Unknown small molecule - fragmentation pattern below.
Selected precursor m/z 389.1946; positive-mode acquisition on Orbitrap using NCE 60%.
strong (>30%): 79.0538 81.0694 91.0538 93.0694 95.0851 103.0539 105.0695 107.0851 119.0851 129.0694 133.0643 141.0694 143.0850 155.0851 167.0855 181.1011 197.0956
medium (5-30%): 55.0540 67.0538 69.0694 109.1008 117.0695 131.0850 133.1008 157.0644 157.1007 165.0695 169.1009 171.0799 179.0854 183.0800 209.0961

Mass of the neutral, [M+H-H2O]+ basis: 389.1946 + 17.0033 = 406.1979 Da
Within 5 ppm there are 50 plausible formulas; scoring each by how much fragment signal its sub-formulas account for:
C23H31FO3S +0.2 ppm, 100%
C16H23FN10O2 -2.6 ppm, 100%
C26H30O2S +3.0 ppm, 100%
C22H30O7 -3.1 ppm, 100%
C18H26N6O5 +3.5 ppm, 100%
Tie-break: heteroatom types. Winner C22H30O7 (-3.1 ppm, RDBE 8); runner-up C26H30O2S needs more element kinds.
How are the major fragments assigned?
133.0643 C9H9O+, loss of C13H20O5
119.0851 C9H11+, loss of C13H18O6
105.0695 C8H9+, loss of C14H20O6
103.0539 C8H7+, loss of C14H22O6
95.0851 C7H11+, loss of C15H18O6
91.0538 C7H7+, loss of C15H22O6
79.0538 C6H7+, loss of C16H22O6
From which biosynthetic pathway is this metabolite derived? Terpenoids > Diterpenoids > Kaurane and Phyllocladane diterpenoids
Which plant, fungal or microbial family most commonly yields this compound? Lamiaceae
Matched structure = Lasiokaurin, C22H30O7, C=C1C(=O)C23C(O)C1CCC2C12COC3(O)C(O)C1C(C)(C)CCC2OC(C)=O
Closely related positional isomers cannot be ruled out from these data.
